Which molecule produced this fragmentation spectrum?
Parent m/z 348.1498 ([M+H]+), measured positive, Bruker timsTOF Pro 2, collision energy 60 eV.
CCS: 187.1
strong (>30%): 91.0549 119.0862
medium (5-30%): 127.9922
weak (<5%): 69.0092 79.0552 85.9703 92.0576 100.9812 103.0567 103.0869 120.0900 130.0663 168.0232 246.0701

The [M+H]+ assignment implies a neutral mass of 348.1498 - 1.0073 = 347.1425 Da.
formula_candidates=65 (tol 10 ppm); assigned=C16H21N5O2S; error=+2.7 ppm; rdbe=9
Peak-by-peak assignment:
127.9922 C3H2N3OS+, loss of C13H20N2O
119.0862 C9H11+, loss of C7H11N5O2S
103.0869 C4H11N2O+, loss of C12H11N3OS
The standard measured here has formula C16H21N5O2S and structure CCNC(=O)CNC(=O)Nc1nnc(C(C)(C)c2ccccc2)s1.
